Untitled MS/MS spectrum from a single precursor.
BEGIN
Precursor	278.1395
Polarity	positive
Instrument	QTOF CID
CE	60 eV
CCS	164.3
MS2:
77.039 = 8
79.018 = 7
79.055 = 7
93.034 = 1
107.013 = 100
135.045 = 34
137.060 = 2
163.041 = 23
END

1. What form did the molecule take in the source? [M+H]+
2. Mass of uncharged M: 277.1314
3. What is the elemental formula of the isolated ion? C15H20NO4+
4. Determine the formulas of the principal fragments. 163.041 C9H7O3+; 135.045 C8H7O2+; 107.013 C6H3O2+; 79.018 C5H3O+; 77.039 C6H5+
5. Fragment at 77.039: C6H5+
6. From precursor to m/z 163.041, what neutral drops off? C6H13NO
7. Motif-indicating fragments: 77.039 = phenyl
8. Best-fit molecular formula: C15H19NO4
9. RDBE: 7
10. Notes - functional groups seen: amide, methoxy, benzene ring
11. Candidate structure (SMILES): COCC(NC(=O)c1ccc2c(c1)OCCO2)C1CC1
